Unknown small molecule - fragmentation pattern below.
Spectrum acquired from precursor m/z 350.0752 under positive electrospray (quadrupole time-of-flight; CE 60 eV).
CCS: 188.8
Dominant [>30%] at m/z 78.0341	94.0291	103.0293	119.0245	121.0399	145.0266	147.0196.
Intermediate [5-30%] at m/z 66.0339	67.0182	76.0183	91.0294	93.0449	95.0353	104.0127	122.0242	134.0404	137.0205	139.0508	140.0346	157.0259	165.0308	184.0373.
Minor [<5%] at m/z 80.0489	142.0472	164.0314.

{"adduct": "[M+H]+", "formula": "C16H10F3N3O3", "name": "2-oxo-N-{3-[4-(trifluoromethyl)phenyl]-1,2-oxazol-5-yl}-1,2-dihydropyridine-4-carboxamide", "smiles": "O=C(Nc1cc(-c2ccc(C(F)(F)F)cc2)no1)c1cc[nH]c(=O)c1"}
